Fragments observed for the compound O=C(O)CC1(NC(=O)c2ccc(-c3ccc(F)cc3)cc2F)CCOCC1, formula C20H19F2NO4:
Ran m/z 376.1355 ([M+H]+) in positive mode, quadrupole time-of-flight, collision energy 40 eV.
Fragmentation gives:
M/Z,height %
125.0605,3
171.0611,4
188.0435,2
189.0511,4
191.0676,4
217.0465,100
234.0732,28
Ion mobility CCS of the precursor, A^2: 186.8
